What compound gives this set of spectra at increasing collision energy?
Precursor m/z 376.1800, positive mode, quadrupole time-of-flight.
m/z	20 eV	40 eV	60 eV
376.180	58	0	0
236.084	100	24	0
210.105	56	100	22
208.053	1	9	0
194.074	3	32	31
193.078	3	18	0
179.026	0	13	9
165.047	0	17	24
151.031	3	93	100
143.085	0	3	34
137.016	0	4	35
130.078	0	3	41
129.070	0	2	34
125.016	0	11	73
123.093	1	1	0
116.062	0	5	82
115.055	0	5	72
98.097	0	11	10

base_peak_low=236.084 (C13H15ClNO+); base_peak_high=151.031 (C9H8Cl+)
1. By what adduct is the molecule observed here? [M+H]+
2. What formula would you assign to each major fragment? 236.084 C13H15ClNO+; 210.105 C12H17ClN+; 194.074 C11H13ClN+; 193.078 C12H14Cl+; 165.047 C10H10Cl+; 151.031 C9H8Cl+; 143.085 C11H11+; 137.016 C8H6Cl+
3. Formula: C20H26ClN3O2
4. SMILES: Cc1noc(C)c1CCNC(=O)N1CCC(C)(c2ccc(Cl)cc2)CC1
